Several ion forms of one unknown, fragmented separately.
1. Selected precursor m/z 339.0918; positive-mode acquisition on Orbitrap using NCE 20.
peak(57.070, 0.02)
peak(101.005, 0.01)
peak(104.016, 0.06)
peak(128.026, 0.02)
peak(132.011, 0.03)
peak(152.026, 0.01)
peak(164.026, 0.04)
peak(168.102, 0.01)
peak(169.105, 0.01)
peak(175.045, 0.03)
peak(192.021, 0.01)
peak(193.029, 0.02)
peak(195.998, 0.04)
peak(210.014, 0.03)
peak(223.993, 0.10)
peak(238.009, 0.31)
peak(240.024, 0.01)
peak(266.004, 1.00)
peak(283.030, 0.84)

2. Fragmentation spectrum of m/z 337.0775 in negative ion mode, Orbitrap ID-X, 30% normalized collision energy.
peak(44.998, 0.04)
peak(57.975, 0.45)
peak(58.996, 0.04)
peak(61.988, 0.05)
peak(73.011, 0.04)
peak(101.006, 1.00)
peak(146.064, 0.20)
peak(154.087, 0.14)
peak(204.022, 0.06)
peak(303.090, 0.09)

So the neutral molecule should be 338.0845 from 339.0918 as [M+H]+, 338.0848 from 337.0775 as [M-H]-.
Formula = C16H19ClN2O2S
Fragments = from the [M-H]- precursor, 146.064 C6H12NOS-; 73.011 C3H5S-; 58.996 C2H3S-; 57.975 CNS-
Smiles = CC(C)(C)NC(=O)CSCc1cc(-c2ccc(Cl)cc2)no1
